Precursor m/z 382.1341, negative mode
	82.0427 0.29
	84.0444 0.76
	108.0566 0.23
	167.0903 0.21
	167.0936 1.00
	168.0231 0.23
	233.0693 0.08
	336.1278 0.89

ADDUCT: [M+HCOO]-
NEUTRAL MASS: 337.1350
CANDIDATE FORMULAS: C15H17F2N5O2 (+2.6 ppm), C16H26Cl2FNO (-4.9 ppm), C14H21F2NO6 (+6.5 ppm), C18H24FNS2 (+7.3 ppm), C14H19N5O5 (-8.1 ppm); 50 CHNOPSFCl formulas within 10 ppm
FORMULA: C15H17F2N5O2
SMILES: n1(C)cnnc1C1CN(C(=O)NCc2cc(F)ccc2F)CCO1
INSTRUMENT: Bruker timsTOF Pro 2
COLLISION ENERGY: stepped 20/40/60 eV
CCS: 186.1
